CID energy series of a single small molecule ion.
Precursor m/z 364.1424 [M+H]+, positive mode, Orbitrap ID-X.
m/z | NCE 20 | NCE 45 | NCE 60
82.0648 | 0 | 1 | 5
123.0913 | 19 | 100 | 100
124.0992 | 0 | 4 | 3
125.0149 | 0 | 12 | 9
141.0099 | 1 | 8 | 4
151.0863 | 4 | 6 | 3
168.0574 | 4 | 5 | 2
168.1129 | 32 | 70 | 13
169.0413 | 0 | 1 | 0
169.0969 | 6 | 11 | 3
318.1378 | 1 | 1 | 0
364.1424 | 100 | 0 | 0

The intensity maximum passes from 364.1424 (C18H23ClN3O3+) at low energy to 123.0913 (C7H11N2+) at high energy.
{"fragments": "168.1129 C8H14N3O+, 125.0149 C7H6Cl+, 123.0913 C7H11N2+", "formula": "C18H22ClN3O3", "smiles": "CCC(NC(=O)Cc1c(C)nn(C)c1C)(C(=O)O)c1ccc(Cl)cc1"}
